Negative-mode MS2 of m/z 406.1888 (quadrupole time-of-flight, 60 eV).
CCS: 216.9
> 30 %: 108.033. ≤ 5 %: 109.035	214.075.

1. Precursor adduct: [M-H]-
2. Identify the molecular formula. C22H25N5O3
3. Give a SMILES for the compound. COc1cc(C)ccc1Oc1ccc(NC(=O)NCc2cccnc2N(C)C)cn1
